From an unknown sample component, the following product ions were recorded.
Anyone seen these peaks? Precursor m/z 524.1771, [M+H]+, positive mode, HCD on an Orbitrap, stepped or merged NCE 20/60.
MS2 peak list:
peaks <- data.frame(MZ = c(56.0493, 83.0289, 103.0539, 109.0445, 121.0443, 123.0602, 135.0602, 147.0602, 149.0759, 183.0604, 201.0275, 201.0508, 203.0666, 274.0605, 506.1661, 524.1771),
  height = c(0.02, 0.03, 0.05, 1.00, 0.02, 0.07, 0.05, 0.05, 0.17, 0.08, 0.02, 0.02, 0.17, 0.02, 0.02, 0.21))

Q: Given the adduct [M+H]+, what is the neutral mass? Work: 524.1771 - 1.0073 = 523.1698 Da.
Of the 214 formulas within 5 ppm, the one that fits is C28H27ClF5NO (-0.6 ppm, RDBE 13).
Interpreting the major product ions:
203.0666 C13H9F2+, loss of C15H19ClF3NO
183.0604 C13H8F+, loss of C15H20ClF4NO
149.0759 C10H10F+, loss of C18H18ClF4NO
123.0602 C8H8F+, loss of C20H20ClF4NO
109.0445 C7H6F+, loss of C21H22ClF4NO; fluorobenzyl
What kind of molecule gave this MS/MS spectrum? Benzene and substituted derivatives / Diphenylmethanes
The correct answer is Penfluridol, C28H27ClF5NO, SMILES OC1(c2ccc(Cl)c(C(F)(F)F)c2)CCN(CCCC(c2ccc(F)cc2)c2ccc(F)cc2)CC1.
